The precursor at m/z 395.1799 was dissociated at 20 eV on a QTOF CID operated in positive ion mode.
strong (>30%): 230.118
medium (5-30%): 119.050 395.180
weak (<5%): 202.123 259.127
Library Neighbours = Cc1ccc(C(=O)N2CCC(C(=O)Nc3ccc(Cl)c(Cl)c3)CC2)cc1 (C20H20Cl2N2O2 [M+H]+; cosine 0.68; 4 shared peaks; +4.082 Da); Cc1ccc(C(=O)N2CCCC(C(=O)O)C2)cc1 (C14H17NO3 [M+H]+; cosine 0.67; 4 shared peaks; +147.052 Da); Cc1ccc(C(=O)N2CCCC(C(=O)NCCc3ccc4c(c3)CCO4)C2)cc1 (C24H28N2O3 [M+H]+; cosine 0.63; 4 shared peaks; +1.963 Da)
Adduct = [M+H]+
Candidate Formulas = C10H25F3N8O3S (+1.0 ppm), C23H26N2O2S (+2.9 ppm), C13H24F2N8O2S (+3.9 ppm), C18H35O3PS2 (-9.9 ppm); 110 CHNOPSFCl formulas within 10 ppm
Formula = C23H26N2O2S
Precursor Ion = C23H27N2O2S+
Fragments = 230.118 C14H16NO2+, 202.123 C13H16NO+, 119.050 C8H7O+
Smiles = C=CCSc1ccccc1NC(=O)C1CCCN(C(=O)c2ccc(C)cc2)C1
